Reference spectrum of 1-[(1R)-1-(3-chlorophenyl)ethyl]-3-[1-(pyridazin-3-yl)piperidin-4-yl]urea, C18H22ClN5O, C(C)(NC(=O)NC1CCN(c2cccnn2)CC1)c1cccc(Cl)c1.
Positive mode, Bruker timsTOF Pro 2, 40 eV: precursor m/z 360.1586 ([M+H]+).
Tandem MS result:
81.0457 / 33 C4H5N2+
103.0549 / 83 C8H7+
108.0559 / 700 C5H6N3+
134.0719 / 159 C7H8N3+
139.0313 / 201 C8H8Cl+
162.1029 / 504 C9H12N3+
179.1295 / 66 C9H15N4+
205.1088 / 999 C10H13N4O+
